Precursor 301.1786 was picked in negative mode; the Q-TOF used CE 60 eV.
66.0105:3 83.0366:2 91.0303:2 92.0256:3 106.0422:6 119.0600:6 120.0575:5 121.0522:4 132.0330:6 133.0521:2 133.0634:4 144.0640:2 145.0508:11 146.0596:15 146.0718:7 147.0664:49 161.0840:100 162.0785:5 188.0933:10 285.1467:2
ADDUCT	[M-H]-
CANDIDATE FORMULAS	C15H22N6O (+1.2 ppm), C15H30N2S2 (+2.8 ppm), C13H27N4O2P (-4.3 ppm), C17H28F2S (-7.0 ppm); 16 CHNOPSFCl formulas within 10 ppm
FORMULA	C15H22N6O
FRAGMENTS	188.0933 C9H10N5-; 162.0785 C7H8N5-; 161.0840 C8H9N4-; 147.0664 C7H7N4-; 145.0508 C7H5N4-; 132.0330 C5H2N5-; 121.0522 C5H5N4-; 119.0600 C7H7N2-
GROUPS	amide; piperidine; pyrimidine
NAME	2-({5-ethyl-[1,2,4]triazolo[1,5-a]pyrimidin-7-yl}amino)-1-(piperidin-1-yl)propan-1-one
SMILES	CCc1cc(NC(C)C(=O)N2CCCCC2)n2ncnc2n1
